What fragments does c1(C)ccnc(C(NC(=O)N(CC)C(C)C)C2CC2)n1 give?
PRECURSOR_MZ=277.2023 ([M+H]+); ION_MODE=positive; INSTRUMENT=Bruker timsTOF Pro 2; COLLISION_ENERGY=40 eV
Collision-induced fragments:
72.0444 2 C3H6NO+
88.1125 4 C5H14N+
131.0610 5 C8H7N2+
132.0686 60 C8H8N2+
145.0767 28 C9H9N2+
147.0922 100 C9H11N2+
CCS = 167.0
